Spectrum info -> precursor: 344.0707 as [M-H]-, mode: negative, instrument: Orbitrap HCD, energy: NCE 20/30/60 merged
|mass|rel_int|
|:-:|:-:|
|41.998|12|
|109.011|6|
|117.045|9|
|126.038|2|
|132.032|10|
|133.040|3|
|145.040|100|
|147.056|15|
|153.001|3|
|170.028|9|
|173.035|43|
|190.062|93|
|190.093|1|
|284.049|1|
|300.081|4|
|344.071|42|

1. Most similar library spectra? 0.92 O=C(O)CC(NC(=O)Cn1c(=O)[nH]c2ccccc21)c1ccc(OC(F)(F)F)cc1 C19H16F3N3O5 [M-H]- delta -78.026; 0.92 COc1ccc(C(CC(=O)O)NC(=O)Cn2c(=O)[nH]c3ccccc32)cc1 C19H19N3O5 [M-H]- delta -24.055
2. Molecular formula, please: C16H15N3O4S
3. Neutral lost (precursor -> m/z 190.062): C7H6O2S
4. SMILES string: O=C(O)CC(NC(=O)Cn1c(=O)[nH]c2ccccc21)c1cccs1
